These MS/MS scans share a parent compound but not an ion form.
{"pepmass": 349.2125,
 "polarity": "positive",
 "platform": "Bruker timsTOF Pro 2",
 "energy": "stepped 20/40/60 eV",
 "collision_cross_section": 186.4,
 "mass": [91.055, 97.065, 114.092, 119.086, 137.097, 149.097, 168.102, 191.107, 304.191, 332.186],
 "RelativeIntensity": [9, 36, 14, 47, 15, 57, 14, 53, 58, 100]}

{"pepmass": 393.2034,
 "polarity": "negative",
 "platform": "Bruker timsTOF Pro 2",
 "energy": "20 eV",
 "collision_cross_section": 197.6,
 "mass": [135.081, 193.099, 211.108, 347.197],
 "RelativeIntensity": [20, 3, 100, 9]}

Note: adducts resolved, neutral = 348.2052 from 349.2125 as [M+H]+; 348.2052 from 393.2034 as [M+HCOO]-.
formula: C19H28N2O4
fragments: from the [M+H]+ precursor, 332.186 C19H26NO4+; 304.191 C18H26NO3+; 191.107 C12H15O2+; 149.097 C10H13O+; 119.086 C9H11+
smiles: Cc1cc(C)c(C)c(OCCC(=O)NCC2(C(N)=O)CCOCC2)c1
